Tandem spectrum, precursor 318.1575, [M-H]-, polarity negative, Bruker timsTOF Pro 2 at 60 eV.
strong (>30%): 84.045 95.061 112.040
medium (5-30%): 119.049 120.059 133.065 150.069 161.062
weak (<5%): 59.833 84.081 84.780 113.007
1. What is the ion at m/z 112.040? C5H6NO2-
2. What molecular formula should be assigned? C15H21N5O3
3. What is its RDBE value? 8
4. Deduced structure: CNC(=O)C1CC(=O)N(C2CN(C(=O)c3nc(C)[nH]c3C)C2)C1
5. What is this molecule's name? 1-[1-(2,5-dimethyl-1H-imidazole-4-carbonyl)azetidin-3-yl]-N-methyl-5-oxopyrrolidine-3-carboxamide
